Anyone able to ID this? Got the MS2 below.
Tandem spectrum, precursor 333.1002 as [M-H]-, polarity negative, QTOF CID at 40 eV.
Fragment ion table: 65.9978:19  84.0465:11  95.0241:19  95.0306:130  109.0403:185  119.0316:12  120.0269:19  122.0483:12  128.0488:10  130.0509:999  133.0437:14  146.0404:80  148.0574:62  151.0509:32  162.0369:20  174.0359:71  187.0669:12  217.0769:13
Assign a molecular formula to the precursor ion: C15H14FN4O4-. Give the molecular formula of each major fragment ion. 130.0509 C5H8NO3-, 95.0306 C6H4F-. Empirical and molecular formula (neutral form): C15H15FN4O4. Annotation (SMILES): O=C(O)C1CN(C(=O)c2cn(Cc3cccc(F)c3)nn2)CCO1. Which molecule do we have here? 4-{1-[(3-fluorophenyl)methyl]-1H-1,2,3-triazole-4-carbonyl}morpholine-2-carboxylic acid.
